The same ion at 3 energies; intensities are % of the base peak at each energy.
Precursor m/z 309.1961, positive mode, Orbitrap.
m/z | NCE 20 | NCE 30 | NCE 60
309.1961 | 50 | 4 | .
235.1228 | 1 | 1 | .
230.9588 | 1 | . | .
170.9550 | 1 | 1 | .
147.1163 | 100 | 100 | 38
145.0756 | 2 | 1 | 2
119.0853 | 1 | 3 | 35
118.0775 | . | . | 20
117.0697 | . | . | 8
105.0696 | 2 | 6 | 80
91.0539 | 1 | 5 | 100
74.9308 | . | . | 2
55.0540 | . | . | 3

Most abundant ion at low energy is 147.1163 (C11H15+); at high energy it is 91.0539 (C7H7+).
Which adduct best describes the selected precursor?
[M+H]+
Peak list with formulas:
147.1163 C11H15+, 119.0853 C9H11+, 118.0775 C9H10+, 105.0696 C8H9+, 91.0539 C7H7+
Formula:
C20H24N2O
Elucidated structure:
C(C)(CC)c1ccc(Cn2c(C(C)O)nc3ccccc32)cc1
